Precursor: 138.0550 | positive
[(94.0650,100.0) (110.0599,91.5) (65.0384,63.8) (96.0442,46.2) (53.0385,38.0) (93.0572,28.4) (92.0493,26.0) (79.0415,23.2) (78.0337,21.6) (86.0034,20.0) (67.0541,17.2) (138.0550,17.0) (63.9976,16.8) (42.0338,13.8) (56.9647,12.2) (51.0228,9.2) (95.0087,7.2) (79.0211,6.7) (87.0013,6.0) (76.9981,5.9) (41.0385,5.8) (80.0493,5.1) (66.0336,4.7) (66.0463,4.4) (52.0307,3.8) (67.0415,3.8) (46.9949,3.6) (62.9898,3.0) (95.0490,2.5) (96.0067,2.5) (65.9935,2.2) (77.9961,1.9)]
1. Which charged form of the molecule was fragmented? [M]+
2. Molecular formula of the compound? C7H8NO2+
3. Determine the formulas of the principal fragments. 110.0599 C6H8NO+; 96.0442 C5H6NO+; 94.0650 C6H8N+
4. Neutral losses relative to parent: CO (carbon monoxide) to 110.0599; CO2 (carbon dioxide) to 94.0650
5. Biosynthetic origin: Alkaloids; Nicotinic acid alkaloids; Pyridine alkaloids
6. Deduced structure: C[n+]1cccc(C(=O)O)c1
7. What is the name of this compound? Trigonelline
8. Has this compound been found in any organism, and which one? Coffea arabica, Schumanniophyton magnificum, Pisum sativum and 34 more
9. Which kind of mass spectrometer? Orbitrap ID-X
10. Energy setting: NCE 60
